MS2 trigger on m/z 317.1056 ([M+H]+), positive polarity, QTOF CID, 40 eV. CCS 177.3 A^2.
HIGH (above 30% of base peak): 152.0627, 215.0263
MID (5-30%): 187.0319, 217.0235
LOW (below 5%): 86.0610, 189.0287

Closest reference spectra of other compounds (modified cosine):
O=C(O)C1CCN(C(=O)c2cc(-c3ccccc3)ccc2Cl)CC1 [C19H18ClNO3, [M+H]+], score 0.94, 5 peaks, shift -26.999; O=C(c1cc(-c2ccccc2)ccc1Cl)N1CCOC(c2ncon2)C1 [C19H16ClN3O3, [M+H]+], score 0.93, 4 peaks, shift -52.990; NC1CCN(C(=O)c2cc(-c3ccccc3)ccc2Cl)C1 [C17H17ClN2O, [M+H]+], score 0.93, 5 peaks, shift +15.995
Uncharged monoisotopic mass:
316.0979
Which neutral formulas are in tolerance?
C14H20O6S (+0.8 ppm), C17H17ClN2O2 (+1.5 ppm), C15H13FN4O3 (+3.7 ppm), C10H19F2N2O5P (-5.2 ppm), C11H24O6S2 (-9.8 ppm); 61 CHNOPSFCl formulas within 10 ppm
What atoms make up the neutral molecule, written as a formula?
C17H17ClN2O2
Canonical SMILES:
C(CNC(=O)c1cc(-c2ccccc2)ccc1Cl)CC(N)=O
Assigned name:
4-({4-chloro-[1,1'-biphenyl]-3-yl}formamido)butanamide
